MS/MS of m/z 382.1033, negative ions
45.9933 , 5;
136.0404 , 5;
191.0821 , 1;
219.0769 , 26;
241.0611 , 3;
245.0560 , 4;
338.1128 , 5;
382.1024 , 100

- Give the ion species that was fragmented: [M-H]-
- Deduce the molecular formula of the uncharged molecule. C19H17N3O6
- What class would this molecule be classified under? Benzene and substituted derivatives / Benzoic acids and derivatives
- Annotated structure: O=C(O)c1ccccc1NC(=O)C1CCCN1C(=O)c1ccc([N+](=O)[O-])cc1
- Instrument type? Orbitrap ID-X
- CE: 20% (normalized)
